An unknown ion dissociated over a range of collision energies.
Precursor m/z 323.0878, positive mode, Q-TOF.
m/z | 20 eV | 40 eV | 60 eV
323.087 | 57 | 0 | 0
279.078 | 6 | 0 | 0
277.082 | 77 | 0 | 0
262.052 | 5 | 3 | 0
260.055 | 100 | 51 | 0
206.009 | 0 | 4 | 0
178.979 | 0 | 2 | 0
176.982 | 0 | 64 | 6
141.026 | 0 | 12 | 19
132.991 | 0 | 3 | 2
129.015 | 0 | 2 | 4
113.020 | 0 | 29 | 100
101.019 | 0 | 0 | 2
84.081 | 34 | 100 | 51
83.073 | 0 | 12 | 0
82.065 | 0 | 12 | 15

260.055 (C11H12F2NO2S+) is most intense at low collision energy but is overtaken by 113.020 (C6H3F2+) at high collision energy.
ADDUCT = [M+H]+
FRAGMENTS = 277.082 C11H15F2N2O2S+; 260.055 C11H12F2NO2S+; 176.982 C6H3F2O2S+; 113.020 C6H3F2+; 84.081 C5H10N+; 83.073 C5H9N+; 82.065 C5H8N+
FORMULA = C12H16F2N2O4S
SMILES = NCCCCC(NS(=O)(=O)c1cccc(F)c1F)C(=O)O
NAME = (2S)-6-amino-2-(2,3-difluorobenzenesulfonamido)hexanoic acid
